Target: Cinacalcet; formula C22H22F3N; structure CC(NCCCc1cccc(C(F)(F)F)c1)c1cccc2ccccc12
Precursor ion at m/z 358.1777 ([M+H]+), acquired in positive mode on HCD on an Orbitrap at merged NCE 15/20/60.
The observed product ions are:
mz = 115.054 relInt = 3 label = C9H7+, mz = 129.070 relInt = 4 label = C10H9+, mz = 153.070 relInt = 17 label = C12H9+, mz = 154.078 relInt = 7 label = C12H10+, mz = 155.085 relInt = 100 label = C12H11+, mz = 204.099 relInt = 5 label = C10H13F3N+
